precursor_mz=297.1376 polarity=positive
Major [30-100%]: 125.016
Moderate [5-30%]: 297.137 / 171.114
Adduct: [M+H]+
Formula: C15H21ClN2O2
Smiles: CC1CN(C(=O)COCc2ccccc2Cl)CC(C)N1
Instrument: Bruker timsTOF Pro 2
Collision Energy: 20 eV
